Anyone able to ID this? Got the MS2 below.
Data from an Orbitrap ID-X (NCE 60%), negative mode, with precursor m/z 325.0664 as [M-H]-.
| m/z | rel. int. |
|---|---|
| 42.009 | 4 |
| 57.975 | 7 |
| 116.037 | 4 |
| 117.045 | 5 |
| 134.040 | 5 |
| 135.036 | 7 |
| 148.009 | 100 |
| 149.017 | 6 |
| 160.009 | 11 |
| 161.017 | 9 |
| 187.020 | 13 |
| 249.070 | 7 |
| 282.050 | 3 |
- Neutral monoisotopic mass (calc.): 326.0750
- Best-matching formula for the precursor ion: C15H10FN6S-
- For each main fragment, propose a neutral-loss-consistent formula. 161.017 C8H5N2S-, 149.017 C7H5N2S-, 117.045 C7H5N2-
- Identify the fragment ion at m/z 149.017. C7H5N2S-
- What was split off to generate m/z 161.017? C7H5FN4
- Identify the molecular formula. C15H11FN6S
- Identify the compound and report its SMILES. Fc1ccc(-n2nnnc2CSc2nc3ccccc3[nH]2)cc1
